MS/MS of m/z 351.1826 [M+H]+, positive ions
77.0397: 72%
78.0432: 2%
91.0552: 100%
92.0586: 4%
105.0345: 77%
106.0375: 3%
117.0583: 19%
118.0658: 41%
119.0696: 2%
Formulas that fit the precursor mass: C10H23FN10OS (-2.2 ppm), C20H22N4O2 (+3.0 ppm), C16H27FO7 (+3.5 ppm), C17H28F2O3S (+7.4 ppm), C17H23F5N2 (-8.0 ppm); 45 CHNOPSFCl formulas within 10 ppm. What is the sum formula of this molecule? C20H22N4O2. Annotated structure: c1ccc(-c2nc(CNc3ccccc3CN3CCOCC3)no2)cc1. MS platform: Bruker timsTOF Pro 2. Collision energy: 60 eV. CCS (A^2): 183.7.
